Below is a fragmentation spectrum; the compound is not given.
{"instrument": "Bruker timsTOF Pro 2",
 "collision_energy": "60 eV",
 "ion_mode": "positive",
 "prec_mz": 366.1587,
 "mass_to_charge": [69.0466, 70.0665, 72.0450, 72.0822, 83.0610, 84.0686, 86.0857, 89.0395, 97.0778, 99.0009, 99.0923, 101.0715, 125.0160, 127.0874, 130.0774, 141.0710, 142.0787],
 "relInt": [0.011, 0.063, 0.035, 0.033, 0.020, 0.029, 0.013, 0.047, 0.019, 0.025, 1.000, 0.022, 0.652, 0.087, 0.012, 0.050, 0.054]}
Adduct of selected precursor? [M+H]+
Q: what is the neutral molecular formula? C18H24ClN3O3
Inferred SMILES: CN1CCN(CC(=O)NC2(Cc3ccc(Cl)cc3)CCOC2)CC1=O
